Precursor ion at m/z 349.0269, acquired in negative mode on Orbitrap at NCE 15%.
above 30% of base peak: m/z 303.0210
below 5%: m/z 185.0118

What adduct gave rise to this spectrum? [M+HCOO]-
neutral_monoisotopic_mass: 304.0285
Formulas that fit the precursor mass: C8H7F2N6O3P (+0.5 ppm), C11H13ClN2O4S (+0.8 ppm), C19H9ClO2 (-1.3 ppm), C8H11ClF2N2O6 (+4.4 ppm), C15H10FO4P (-4.5 ppm); 41 CHNOPSFCl formulas within 5 ppm
Identify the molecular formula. C11H13ClN2O4S
Which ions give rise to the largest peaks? 303.0210 C11H12ClN2O4S-
What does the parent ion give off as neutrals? CH2O2 (formic acid from the adduct) to 303.0210
2D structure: COc1ncc(C(=O)NC2CCS(=O)(=O)C2)cc1Cl
